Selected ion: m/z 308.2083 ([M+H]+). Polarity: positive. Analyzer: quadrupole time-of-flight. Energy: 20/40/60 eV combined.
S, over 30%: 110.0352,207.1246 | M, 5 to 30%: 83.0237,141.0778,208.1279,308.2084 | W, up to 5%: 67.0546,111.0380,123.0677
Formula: C15H25N5O2
Name: N-[(1R,2S)-2-(3-methoxypyrrolidin-1-yl)cyclopentyl]-N,2-dimethyl-2H-1,2,3-triazole-4-carboxamide
Smiles: COC1CCN(C2CCCC2N(C)C(=O)c2cnn(C)n2)C1
